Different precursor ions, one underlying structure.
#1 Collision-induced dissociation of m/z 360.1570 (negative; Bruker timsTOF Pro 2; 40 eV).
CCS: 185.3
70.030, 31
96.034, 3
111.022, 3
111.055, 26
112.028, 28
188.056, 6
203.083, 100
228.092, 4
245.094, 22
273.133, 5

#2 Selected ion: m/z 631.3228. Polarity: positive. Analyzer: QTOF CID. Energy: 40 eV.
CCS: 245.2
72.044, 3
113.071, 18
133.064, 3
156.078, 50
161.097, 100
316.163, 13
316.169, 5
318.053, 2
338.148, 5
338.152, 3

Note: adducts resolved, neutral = 315.1588 from 360.1570 as [M+HCOO]-; 315.1578 from 631.3228 as [2M+H]+.
Determine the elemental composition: C17H21N3O3. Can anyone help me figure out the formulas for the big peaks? from the [M+HCOO]- precursor, 203.083 C11H11N2O2-, 111.055 C5H7N2O-, 96.034 C4H4N2O-. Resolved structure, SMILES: COc1cccc(C2(NC(=O)Nc3c(C)noc3C)CCC2)c1.
